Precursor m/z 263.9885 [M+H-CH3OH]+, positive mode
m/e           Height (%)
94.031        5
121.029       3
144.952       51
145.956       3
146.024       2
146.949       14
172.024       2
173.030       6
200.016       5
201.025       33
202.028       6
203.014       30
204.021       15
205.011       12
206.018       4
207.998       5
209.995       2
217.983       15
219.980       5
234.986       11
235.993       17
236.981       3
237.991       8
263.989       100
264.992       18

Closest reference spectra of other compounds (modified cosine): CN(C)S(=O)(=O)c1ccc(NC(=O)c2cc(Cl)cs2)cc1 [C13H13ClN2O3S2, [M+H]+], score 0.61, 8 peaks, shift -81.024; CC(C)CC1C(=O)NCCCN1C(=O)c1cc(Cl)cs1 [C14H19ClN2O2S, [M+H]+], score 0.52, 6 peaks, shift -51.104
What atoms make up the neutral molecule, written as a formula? C13H10ClNO3S
Which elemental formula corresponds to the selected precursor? C12H7ClNO2S+
For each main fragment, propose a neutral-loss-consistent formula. 235.993 C11H7ClNOS+; 234.986 C11H6ClNOS+; 217.983 C11H5ClNS+; 207.998 C10H7ClNS+; 201.025 C11H7NOS+; 200.016 C11H6NOS+; 173.030 C10H7NS+; 144.952 C5H2ClOS+
Can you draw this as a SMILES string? COC(=O)c1cccc(NC(=O)c2ccc(Cl)s2)c1
Instrument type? Bruker timsTOF Pro 2
CE: 20 eV
Collision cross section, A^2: 156.9
